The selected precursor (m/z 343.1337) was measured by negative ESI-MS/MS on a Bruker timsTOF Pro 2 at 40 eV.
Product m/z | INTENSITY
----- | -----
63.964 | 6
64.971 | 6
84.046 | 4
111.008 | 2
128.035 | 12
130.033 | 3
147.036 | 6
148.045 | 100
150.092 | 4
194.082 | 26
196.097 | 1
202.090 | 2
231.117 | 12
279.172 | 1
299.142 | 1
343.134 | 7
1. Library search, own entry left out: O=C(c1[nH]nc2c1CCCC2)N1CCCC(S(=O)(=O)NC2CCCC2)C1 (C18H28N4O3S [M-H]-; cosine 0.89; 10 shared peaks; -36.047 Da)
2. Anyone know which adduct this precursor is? [M-H]-
3. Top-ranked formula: C15H24N2O5S
4. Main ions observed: 231.117 C10H19N2O2S-; 194.082 C10H12NO3-; 148.045 C5H10NO2S-; 128.035 C5H6NO3-; 64.971 HO2S-
5. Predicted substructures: carboxylic acid, amide, sulfonamide, piperidine
6. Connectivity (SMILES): O=C(O)C1CC1C(=O)N1CCCC(S(=O)(=O)NC2CCCC2)C1
